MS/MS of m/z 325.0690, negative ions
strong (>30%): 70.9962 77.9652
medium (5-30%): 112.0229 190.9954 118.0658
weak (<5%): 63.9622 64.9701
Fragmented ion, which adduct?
[M-H]-
Monoisotopic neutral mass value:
326.0759
Which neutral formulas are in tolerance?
C12H12F2N6OS (+0.4 ppm), C16H13F3O4 (-1.0 ppm), C14H18N2O3S2 (+1.2 ppm), C12H20FO5PS (+3.0 ppm), C13H23ClO3S2 (-4.4 ppm); 85 CHNOPSFCl formulas within 10 ppm
Molecular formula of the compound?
C14H18N2O3S2
Structure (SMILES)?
Cc1nc(C)c(S(=O)(=O)NC(CO)Cc2ccccc2)s1
Instrument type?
Bruker timsTOF Pro 2
Which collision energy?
60 eV
CCS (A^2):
171.5
